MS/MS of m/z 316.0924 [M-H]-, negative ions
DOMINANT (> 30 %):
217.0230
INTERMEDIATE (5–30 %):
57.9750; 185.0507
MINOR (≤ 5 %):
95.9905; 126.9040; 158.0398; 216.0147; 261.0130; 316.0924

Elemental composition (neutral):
C16H16FN3OS
Which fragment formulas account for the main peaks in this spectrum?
217.0230 C11H6FN2S-; 216.0147 C11H5FN2S-
Structure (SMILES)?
N(C(=O)c1csc2nc(-c3ccc(F)cc3)cn12)C(C)(C)C
Which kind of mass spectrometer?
Orbitrap ID-X
Energy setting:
stepped or merged NCE 20/30/60
